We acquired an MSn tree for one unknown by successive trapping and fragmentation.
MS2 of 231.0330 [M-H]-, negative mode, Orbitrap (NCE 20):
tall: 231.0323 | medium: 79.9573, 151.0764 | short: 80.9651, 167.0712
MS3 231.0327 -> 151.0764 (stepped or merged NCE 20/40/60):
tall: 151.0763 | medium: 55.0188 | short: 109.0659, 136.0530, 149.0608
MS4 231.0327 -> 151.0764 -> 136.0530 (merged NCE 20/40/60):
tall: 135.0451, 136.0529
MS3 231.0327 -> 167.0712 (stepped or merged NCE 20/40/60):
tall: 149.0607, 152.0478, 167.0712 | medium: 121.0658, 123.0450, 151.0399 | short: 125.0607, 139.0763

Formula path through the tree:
C9H11O5S- -(O3S)-> C9H11O2- -(CH3)-> C8H8O2-
Q: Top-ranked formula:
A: C9H12O5S
Q: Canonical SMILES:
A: Cc1cc(OS(=O)(=O)O)c(C)c(O)c1C
